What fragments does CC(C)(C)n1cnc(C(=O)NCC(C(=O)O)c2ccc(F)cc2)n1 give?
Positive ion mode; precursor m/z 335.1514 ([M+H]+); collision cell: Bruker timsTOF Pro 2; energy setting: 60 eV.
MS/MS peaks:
> 30 %: 121.0456	96.0204	101.0396 | 5–30 %: 138.0724	118.0660	91.0552	136.0566	137.0642 | ≤ 5 %: 70.0413	146.0416	69.0094	129.0457	75.0236	109.0455
CCS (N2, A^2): 179.7
